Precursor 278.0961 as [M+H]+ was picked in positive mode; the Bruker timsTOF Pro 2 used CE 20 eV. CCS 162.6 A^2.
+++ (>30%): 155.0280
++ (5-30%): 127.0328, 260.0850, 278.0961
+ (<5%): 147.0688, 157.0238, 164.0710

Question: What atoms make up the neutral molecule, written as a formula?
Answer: C13H15N3O2S
Question: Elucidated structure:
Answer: COc1ccc(NC(=O)CSc2nccn2C)cc1
